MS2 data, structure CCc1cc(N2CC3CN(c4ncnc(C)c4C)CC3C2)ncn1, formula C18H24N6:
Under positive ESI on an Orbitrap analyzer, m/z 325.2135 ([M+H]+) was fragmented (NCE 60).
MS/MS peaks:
109.076  100; 136.087  38; 150.103  32; 325.214  29; 174.103  22; 202.134  17; 188.118  12; 217.145  12; 175.111  11; 124.087  10; 190.134  8; 176.118  7; 44.050  6; 162.103  5; 67.054  4; 82.065  4
